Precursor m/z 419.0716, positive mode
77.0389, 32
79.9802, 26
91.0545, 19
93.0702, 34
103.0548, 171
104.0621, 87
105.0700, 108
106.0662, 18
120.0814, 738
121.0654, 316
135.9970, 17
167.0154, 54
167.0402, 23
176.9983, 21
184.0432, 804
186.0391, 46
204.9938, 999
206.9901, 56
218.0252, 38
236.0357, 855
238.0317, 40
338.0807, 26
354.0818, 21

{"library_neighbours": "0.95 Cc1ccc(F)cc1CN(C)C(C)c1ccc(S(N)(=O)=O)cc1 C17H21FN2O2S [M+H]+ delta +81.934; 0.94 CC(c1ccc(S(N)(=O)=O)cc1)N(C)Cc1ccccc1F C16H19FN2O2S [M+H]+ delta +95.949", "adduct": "[M+H]+", "candidate_formulas": "C11H13F2N10O2PS (-1.5 ppm), C17H17F3N2O3S2 (+2.5 ppm), C21H12FN4O3P (+2.9 ppm), C17H23O6PS2 (-7.3 ppm); 296 CHNOPSFCl formulas within 10 ppm", "formula": "C17H17F3N2O3S2", "smiles": "C(C)(c1ccc(S(N)(=O)=O)cc1)N(C)C(=O)c1ccc(SC(F)(F)F)cc1", "instrument": "Bruker timsTOF Pro 2", "collision_energy": "40 eV", "ccs": "201.4"}
